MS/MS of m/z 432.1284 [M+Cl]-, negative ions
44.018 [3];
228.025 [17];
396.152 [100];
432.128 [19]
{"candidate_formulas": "C17H21F6N3O (+0.3 ppm), C15H26F3N5S2 (+2.1 ppm), C12H24F5N5O2S (+4.8 ppm); 57 CHNOPSFCl formulas within 5 ppm", "formula": "C17H21F6N3O", "precursor_ion": "C17H21ClF6N3O-", "fragments": "396.152 C17H20F6N3O-", "groups": "tertiary amine; urea; benzene ring; trifluoromethyl", "smiles": "CN(C)C1CCCCC1NC(=O)Nc1cc(C(F)(F)F)cc(C(F)(F)F)c1", "instrument": "Orbitrap ID-X", "collision_energy": "NCE 20%"}
